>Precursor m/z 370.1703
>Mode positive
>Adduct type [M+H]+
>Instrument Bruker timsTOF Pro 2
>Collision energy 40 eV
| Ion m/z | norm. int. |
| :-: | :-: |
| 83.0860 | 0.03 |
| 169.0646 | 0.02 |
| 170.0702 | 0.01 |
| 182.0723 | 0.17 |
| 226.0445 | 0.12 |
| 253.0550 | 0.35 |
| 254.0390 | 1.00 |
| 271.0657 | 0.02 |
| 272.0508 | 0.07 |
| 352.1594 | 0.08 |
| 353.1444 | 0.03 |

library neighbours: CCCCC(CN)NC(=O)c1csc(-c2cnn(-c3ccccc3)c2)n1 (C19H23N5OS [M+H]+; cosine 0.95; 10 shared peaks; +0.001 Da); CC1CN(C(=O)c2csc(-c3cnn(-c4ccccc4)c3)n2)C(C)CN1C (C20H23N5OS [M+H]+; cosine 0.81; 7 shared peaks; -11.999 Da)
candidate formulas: C19H29ClNO2P (+1.6 ppm), C19H23N5OS (+1.9 ppm), C11H24F5N5OS (+2.3 ppm), C15H28FNO6S (+2.4 ppm), C13H25ClF5N3O (+6.5 ppm); 64 CHNOPSFCl formulas within 10 ppm
formula: C19H23N5OS
fragments: 352.1594 C19H22N5S+, 254.0390 C13H8N3OS+, 253.0550 C13H9N4S+, 226.0445 C12H8N3S+
groups: amide; primary amine; benzene ring; pyrazole; thiazole
smiles: CC(C)CC(CN)NC(=O)c1csc(-c2cnn(-c3ccccc3)c2)n1
